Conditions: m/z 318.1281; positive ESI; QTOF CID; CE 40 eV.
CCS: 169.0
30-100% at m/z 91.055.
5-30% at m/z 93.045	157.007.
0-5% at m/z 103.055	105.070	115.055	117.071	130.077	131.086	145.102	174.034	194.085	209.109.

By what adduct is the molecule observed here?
[M+H]+
Propose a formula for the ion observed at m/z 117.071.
C9H9+
Mass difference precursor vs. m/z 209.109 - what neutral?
C2H7NO2S
Which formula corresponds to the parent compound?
C16H19N3O2S
Functional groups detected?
sulfonamide; benzene ring; pyridine
Candidate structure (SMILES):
NS(=O)(=O)c1cccnc1NCC1(c2ccccc2)CCC1
